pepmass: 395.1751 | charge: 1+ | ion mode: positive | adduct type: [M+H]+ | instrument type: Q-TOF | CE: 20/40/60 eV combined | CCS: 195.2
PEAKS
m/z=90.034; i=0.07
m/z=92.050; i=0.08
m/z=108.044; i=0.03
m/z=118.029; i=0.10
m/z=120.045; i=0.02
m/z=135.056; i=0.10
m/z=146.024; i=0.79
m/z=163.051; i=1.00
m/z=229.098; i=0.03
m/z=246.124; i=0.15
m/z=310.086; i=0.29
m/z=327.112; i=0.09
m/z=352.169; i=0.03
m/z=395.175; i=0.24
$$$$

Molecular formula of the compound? C18H26N4O4S
Best-matching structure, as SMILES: NC(=O)Nc1cccc(C(=O)N2CCCC(S(=O)(=O)NC3CCCC3)C2)c1
